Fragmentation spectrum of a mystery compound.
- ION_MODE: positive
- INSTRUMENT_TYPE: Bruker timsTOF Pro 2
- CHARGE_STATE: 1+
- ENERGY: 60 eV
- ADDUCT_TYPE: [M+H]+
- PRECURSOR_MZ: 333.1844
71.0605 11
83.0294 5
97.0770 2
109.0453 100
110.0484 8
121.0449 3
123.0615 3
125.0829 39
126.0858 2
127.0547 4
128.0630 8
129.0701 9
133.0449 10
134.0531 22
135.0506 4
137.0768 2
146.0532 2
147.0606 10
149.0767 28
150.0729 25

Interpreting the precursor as [M+H]+ gives M = 333.1844 - 1.0073, i.e. 332.1771 Da.
Candidate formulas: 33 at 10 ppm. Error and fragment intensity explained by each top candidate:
C13H22F2N6O2 -0.3 ppm, 92%
C14H26FN4O2P -1.9 ppm, 87%
C16H21FN6O +3.1 ppm, 99%
C13H25FN6OS -7.0 ppm, 88%
Final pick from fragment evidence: C16H21FN6O, at +3.1 ppm, RDBE 9.
Formulas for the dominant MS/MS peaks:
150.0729 C9H9FN+, loss of C7H13N5O
149.0767 C10H10F+, loss of C6H12N6O
134.0531 C9H7F+, loss of C7H15N6O
109.0453 C7H6F+, loss of C9H16N6O; fluorobenzyl
71.0605 C3H7N2+, loss of C13H15FN4O
Matched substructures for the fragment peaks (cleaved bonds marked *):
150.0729 *C1c2ccc(F)cc2CCN1*
149.0767 *CCc1cc(F)ccc1C(*)C
134.0531 *Cc1cc(F)ccc1C(*)C
109.0453 *Cc1cc(F)ccc1*
Match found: C16H21FN6O / CC1c2ccc(F)cc2CCN1C(=O)NCc1nnc(N(C)C)[nH]1
